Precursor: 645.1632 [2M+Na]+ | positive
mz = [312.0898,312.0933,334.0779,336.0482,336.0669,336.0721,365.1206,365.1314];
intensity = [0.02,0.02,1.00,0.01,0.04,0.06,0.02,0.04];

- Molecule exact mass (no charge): 311.0875
- Chemical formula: C12H17N5OS2
- How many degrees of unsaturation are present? 7
- Instrument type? Bruker timsTOF Pro 2
- Which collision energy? 40 eV
- CCS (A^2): 248.9
